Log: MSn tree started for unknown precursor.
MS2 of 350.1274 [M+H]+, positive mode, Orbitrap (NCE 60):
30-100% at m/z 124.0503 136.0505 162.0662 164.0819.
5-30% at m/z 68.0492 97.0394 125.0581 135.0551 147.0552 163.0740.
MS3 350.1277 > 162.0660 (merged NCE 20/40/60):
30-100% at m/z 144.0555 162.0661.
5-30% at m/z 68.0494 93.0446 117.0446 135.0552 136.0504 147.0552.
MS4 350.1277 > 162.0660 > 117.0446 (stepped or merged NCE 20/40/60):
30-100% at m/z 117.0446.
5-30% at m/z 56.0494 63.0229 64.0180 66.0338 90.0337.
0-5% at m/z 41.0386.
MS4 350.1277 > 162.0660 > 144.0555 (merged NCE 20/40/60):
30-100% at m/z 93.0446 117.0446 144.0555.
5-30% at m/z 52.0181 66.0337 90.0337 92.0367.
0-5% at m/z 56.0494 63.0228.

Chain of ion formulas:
C15H20N5O3S+ -(C7H12N2O2S)-> C8H8N3O+ -(CH3NO)-> C7H5N2+
C15H20N5O3S+ -(C7H12N2O2S)-> C8H8N3O+ -(H2O)-> C8H6N3+
formula: C15H19N5O3S
smiles: CCOc1nccnc1N1CCC(NS(=O)(=O)c2cccnc2)C1
name: N-[1-(3-ETHOXYPYRAZIN-2-YL)PYRROLIDIN-3-YL]PYRIDINE-3-SULFONAMIDE
